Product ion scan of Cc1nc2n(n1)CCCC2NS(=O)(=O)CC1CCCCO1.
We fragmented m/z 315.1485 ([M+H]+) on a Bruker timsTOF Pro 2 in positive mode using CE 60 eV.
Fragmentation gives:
BIG PEAKS (> 30 %) | 136.088
MID-SIZE PEAKS (5–30 %) | 68.051 79.055 81.071
SMALL PEAKS (≤ 5 %) | 95.061 151.099 84.056 134.072 69.045 77.040 78.034 108.082 97.065
